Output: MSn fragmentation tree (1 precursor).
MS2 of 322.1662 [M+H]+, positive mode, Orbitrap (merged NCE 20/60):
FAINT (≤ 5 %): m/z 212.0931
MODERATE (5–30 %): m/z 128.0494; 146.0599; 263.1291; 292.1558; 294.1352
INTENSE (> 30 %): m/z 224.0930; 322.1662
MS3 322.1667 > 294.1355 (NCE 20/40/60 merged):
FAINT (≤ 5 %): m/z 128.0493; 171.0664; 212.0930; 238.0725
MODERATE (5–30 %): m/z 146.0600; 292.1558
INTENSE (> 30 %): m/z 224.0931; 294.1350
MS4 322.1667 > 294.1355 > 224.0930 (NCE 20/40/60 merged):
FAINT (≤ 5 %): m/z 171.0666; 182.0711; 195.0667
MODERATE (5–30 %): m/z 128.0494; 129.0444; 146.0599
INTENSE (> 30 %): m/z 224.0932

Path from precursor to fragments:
C18H20N5O+ -(C2H4)-> C16H16N5O+ -(C4H6O)-> C12H10N5+
Formula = C18H19N5O
Smiles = c1ccc(-c2cc(N3CCC4(CCO4)CC3)n3ncnc3n2)cc1
